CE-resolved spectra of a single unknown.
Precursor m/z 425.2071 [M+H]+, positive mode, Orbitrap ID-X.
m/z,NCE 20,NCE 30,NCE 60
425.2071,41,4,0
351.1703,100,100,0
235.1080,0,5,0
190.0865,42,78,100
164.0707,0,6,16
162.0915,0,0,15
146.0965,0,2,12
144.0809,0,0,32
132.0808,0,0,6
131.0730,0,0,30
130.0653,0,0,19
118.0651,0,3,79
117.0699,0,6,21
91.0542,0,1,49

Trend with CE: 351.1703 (C21H23N2O3+) dominant early, 190.0865 (C11H12NO2+) dominant late.
Major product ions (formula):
351.1703 C21H23N2O3+; 190.0865 C11H12NO2+; 164.0707 C9H10NO2+; 162.0915 C10H12NO+; 146.0965 C10H12N+; 144.0809 C10H10N+; 131.0730 C9H9N+; 130.0653 C9H8N+
Formula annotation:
C24H28N2O5
Compound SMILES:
CCOC(=O)C(CCc1ccccc1)NC1CCc2ccccc2N(CC(=O)O)C1=O
Structure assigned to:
benazepril
